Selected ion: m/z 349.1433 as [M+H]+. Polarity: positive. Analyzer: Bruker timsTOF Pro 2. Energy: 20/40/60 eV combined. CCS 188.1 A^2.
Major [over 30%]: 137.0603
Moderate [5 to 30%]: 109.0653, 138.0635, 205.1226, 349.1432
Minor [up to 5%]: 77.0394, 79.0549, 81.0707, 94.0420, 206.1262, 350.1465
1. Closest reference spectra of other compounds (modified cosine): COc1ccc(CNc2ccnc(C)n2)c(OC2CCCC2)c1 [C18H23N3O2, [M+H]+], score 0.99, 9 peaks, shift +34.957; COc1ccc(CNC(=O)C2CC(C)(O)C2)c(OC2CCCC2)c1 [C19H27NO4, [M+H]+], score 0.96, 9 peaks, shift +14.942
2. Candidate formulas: C17H21ClN4O2 (+2.1 ppm), C9H25ClN6O4S (+3.9 ppm), C20H17FN4O (-7.5 ppm), C10H20N8O4S (+9.2 ppm), C23H18F2O (+9.9 ppm); 83 CHNOPSFCl formulas within 10 ppm
3. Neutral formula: C17H21ClN4O2
4. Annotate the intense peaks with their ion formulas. 205.1226 C13H17O2+; 137.0603 C8H9O2+; 109.0653 C7H9O+; 79.0549 C6H7+; 77.0394 C6H5+
5. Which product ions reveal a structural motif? 77.0394 = phenyl
6. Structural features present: methoxy; benzene ring; pyrimidine; aryl chloride
7. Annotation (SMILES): COc1ccc(CNc2ncnc(N)c2Cl)c(OC2CCCC2)c1
